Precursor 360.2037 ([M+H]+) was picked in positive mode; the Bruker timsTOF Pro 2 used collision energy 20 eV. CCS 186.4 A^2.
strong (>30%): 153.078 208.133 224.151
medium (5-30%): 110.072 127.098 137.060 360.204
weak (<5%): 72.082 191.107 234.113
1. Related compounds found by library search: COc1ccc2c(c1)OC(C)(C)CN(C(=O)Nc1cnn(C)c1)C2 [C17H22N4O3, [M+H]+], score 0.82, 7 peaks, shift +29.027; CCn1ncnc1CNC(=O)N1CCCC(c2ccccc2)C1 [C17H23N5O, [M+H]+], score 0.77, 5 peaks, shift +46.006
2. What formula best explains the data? C18H25N5O3
3. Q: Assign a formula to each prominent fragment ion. 224.151 C10H18N5O+; 208.133 C12H18NO2+; 153.078 C6H9N4O+; 137.060 C8H9O2+; 127.098 C5H11N4+
4. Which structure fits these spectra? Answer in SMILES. CCn1ncnc1CNC(=O)N1Cc2ccc(OC)cc2OC(C)(C)C1
